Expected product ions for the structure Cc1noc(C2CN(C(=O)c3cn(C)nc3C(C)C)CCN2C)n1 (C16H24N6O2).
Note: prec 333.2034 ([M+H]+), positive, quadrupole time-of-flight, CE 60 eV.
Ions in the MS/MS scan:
peak_list = [(151.0852,614,"C8H11N2O+"),(123.0920,1000,"C7H11N2+"),(109.0412,403,"C5H5N2O+"),(98.0834,711,"C5H10N2+")]
CCS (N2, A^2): 257.1
